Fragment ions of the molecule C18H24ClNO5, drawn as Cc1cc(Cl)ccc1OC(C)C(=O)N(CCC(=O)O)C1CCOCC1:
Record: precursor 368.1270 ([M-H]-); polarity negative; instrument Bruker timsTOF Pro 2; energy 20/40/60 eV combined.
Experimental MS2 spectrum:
141.0109[100]
166.0430[3]
224.0853[6]
296.1065[17]
368.1276[10]
Ion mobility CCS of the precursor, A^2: 190.6
